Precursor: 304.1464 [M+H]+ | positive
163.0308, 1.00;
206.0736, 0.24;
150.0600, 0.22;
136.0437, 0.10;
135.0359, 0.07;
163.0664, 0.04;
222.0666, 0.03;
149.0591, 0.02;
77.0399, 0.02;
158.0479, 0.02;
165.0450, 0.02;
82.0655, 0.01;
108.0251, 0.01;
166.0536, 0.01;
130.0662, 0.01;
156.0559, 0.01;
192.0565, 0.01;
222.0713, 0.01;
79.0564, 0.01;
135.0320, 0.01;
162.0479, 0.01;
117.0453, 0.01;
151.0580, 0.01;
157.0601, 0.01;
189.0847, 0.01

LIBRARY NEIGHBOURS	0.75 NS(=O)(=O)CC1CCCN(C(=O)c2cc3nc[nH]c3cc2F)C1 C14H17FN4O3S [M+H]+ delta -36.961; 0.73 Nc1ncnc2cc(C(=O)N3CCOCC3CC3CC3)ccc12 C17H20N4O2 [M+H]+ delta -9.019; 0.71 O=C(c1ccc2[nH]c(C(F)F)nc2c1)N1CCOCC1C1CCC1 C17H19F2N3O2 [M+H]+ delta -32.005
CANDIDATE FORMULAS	C11H21F4N3S (-0.4 ppm), C8H20ClF2N7O (+1.8 ppm), C16H18FN3O2 (+2.7 ppm); 27 CHNOPSFCl formulas within 10 ppm
FORMULA	C16H18FN3O2
FRAGMENTS	206.0736 C10H9FN3O+, 163.0308 C8H4FN2O+, 136.0437 C7H5FN2+
GROUPS	amide, benzene ring, morpholine, imidazole, aryl fluoride
SMILES	CC1(C2CC2)COCCN1C(=O)c1ccc2[nH]cnc2c1F
NAME	5-(3-cyclopropyl-3-methylmorpholine-4-carbonyl)-4-fluoro-1H-1,3-benzodiazole
INSTRUMENT	Bruker timsTOF Pro 2
COLLISION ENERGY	40 eV
CCS	178.1
